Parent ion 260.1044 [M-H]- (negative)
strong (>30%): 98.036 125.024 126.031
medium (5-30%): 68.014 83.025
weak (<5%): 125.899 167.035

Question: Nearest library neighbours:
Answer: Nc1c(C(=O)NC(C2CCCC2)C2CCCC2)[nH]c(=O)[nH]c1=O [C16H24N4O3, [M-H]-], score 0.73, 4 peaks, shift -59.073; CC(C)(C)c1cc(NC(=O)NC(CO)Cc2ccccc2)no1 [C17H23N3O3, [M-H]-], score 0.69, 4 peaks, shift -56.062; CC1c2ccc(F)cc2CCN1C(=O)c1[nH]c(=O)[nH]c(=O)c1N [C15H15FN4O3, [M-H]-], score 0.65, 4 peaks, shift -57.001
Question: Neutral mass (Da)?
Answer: 261.1113
Question: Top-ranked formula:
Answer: C13H15N3O3
Question: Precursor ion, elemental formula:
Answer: C13H14N3O3-
Question: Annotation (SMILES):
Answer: O=C(Nc1ccon1)NC(CO)Cc1ccccc1
Question: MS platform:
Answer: Bruker timsTOF Pro 2
Question: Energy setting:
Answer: 40 eV
Question: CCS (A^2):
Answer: 172.4
